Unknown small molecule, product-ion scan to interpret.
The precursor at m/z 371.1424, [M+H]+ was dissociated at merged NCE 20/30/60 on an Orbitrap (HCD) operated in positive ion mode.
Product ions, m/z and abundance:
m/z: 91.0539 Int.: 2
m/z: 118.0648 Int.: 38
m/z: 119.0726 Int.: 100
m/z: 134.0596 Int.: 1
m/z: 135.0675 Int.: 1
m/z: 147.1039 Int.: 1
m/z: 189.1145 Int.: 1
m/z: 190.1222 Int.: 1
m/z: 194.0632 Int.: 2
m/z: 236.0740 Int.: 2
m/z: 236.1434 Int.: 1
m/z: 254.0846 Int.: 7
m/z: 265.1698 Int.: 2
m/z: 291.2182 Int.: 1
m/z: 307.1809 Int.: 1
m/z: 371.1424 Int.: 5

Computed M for [M+H]+: 371.1424 - 1.0073 = 370.1351
Of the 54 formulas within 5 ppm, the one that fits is C20H22N2O3S (0.0 ppm, RDBE 11).
Diagnostic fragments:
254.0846 C12H16NO3S+, loss of C8H7N
119.0726 C8H9N+, loss of C12H14NO3S
118.0648 C8H8N+, loss of C12H15NO3S
Annotated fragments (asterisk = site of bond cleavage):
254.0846 *S(=O)(=O)c1ccc2c(c1)CCN(C(C)=O)CC2
119.0726 *N1CCc2ccccc21
118.0648 *N1CCc2ccccc21
Final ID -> CC(=O)N1CCc2ccc(S(=O)(=O)N3CCc4ccccc43)cc2CC1 | C20H22N2O3S
